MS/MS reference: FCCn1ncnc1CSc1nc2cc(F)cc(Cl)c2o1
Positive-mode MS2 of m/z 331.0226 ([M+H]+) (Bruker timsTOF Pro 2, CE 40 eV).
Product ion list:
High: 114.012 [C3H4N3S+], 128.063, 160.034 [C5H7FN3S+], 171.997 | Mid: 69.045, 83.049, 87.036, 114.047 [C4H5FN3+], 211.007, 214.995, 223.008, 252.022, 263.013, 265.030, 297.036, 298.042
